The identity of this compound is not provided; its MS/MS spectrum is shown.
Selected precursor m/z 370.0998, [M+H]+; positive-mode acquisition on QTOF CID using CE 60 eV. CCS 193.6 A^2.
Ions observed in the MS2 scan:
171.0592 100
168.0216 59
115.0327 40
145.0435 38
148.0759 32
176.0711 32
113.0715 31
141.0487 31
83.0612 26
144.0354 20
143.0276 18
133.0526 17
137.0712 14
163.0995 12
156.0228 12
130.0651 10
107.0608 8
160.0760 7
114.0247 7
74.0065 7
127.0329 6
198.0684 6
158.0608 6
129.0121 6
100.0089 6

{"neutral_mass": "369.0914", "precursor_ion": "C16H21ClN3O3S+", "fragments": "171.0592 C7H11N2OS+; 168.0216 C8H7ClNO+; 148.0759 C9H10NO+; 145.0435 C5H9N2OS+; 115.0327 C4H7N2S+", "formula": "C16H20ClN3O3S", "rdbe": "8", "groups": "amide; alcohol; methoxy; thioether; benzene ring; imidazole; aryl chloride", "smiles": "COc1cc(Cl)c(C)cc1NC(=O)C(C)Sc1ncc(CO)n1C"}
